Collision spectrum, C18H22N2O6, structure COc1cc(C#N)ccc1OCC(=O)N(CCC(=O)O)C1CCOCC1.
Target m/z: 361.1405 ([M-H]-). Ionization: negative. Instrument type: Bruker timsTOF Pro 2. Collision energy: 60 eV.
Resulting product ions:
mass_to_charge <- c(105.0224, 133.0170, 148.0400)
intensity <- c(34, 100, 5)
label <- c("C6H3NO-", "C7H3NO2-", "C8H6NO2-")
